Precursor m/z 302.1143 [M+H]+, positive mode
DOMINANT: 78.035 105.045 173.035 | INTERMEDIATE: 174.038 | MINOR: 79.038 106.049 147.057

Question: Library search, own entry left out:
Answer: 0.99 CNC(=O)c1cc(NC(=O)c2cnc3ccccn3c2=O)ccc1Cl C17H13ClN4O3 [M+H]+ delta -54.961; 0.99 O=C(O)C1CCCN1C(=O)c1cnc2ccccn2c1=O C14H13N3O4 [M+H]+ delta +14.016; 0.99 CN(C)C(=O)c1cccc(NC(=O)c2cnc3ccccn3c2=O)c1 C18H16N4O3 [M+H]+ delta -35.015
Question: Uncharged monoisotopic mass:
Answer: 301.1063
Question: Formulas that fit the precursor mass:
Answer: C15H15N3O4 (+2.5 ppm), C9H17F2N3O6 (-5.0 ppm), C11H19F3NO3P (+5.2 ppm); 38 CHNOPSFCl formulas within 10 ppm
Question: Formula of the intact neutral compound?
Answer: C15H15N3O4
Question: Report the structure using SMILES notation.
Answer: O=C(O)C1CCCN(C(=O)c2cnc3ccccn3c2=O)C1
Question: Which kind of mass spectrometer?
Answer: Bruker timsTOF Pro 2
Question: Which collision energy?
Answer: 40 eV
Question: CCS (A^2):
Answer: 162.2
